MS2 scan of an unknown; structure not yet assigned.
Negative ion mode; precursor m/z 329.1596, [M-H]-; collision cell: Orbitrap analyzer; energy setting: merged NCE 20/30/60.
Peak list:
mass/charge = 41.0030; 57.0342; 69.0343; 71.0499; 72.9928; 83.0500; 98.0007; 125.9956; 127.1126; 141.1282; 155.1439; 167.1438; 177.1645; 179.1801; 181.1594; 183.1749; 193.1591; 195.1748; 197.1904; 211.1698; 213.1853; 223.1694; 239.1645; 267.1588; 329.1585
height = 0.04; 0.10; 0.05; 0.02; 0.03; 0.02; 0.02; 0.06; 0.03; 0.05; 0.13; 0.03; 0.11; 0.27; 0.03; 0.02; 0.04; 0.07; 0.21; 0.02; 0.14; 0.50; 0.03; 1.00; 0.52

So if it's [M-H]-, the molecule itself is 329.1596 + 1.0073 = 330.1669 Da.
A 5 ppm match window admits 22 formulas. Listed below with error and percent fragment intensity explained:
C10H27N4O6P +0.2 ppm, 74%
C17H27FO3S +1.2 ppm, 98%
C14H28F2O4S -2.3 ppm, 75%
C16H26O7 -3.0 ppm, 100%
C17H27FO3S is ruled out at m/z 125.9956, a fragment that C16H26O7 explains as C5H2O4-.
On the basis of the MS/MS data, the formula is C16H26O7 (-3.0 ppm; 4 rings and double bonds).
Fragment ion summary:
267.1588 C15H23O4-, loss of CH2O3
223.1694 C14H23O2-, loss of C2H2O5
213.1853 C13H25O2-, loss of C3O5
197.1904 C13H25O-, loss of C3O6
195.1748 C13H23O-, loss of C3H2O6
177.1645 C13H21-, loss of C3H4O7
155.1439 C10H19O-, loss of C6H6O6
125.9956 C5H2O4-, loss of C11H23O3
57.0342 C3H5O-, loss of C13H20O6
Hence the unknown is CCCCCCCCCCC1C(=O)OC(C(=O)O)C1(O)C(=O)O, corresponding to C16H26O7.
Class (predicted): Carboxylic acids and derivatives / Tricarboxylic acids and derivatives
